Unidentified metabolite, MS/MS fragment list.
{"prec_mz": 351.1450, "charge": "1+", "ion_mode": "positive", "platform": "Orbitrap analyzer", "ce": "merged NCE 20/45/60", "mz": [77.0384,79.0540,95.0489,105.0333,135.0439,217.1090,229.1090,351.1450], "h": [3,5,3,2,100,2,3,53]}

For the [M+H]+ case the neutral comes to 351.1450 - 1.0073 = 350.1377 Da.
36 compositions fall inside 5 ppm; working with C19H18N4O3 (-0.5 ppm; RDBE 13).
Top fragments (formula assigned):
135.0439 C8H7O2+, loss of C11H12N4O; methylenedioxybenzyl or methoxybenzoyl
79.0540 C6H7+, loss of C13H12N4O3
Which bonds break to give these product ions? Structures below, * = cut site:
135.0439 *Cc1ccc2c(c1)OCO2
79.0540 *c1cccc(*)c1
Verdict: c1c(NCc2ccc3c(c2)OCO3)nc(N)nc1-c1cccc(OC)c1 (formula C19H18N4O3).
Ontology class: Diazines / Pyrimidines and pyrimidine derivatives
